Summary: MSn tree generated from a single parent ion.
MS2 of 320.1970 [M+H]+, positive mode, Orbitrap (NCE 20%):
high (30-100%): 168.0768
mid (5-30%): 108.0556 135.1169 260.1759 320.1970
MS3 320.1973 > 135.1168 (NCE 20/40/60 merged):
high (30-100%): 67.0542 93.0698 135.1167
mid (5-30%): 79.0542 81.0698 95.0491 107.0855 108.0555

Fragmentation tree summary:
C17H26N3O3+ -(C7H11N3O3)-> C10H15+
{"formula": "C17H25N3O3", "smiles": "COC(=O)C1c2cn[nH]c2CN1C(=O)CCC1CCCCCC1"}
